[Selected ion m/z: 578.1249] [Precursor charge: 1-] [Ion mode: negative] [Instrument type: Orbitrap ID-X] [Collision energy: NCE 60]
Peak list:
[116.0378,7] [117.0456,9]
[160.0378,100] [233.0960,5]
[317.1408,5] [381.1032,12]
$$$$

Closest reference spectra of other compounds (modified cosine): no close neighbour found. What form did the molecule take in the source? [M+Cl]-. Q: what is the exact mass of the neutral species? 543.1552. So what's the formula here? C26H24F3N5O3S. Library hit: PTUPB. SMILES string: NS(=O)(=O)c1ccc(-n2nc(CCCNC(=O)Nc3ccc(C(F)(F)F)cc3)cc2-c2ccccc2)cc1.
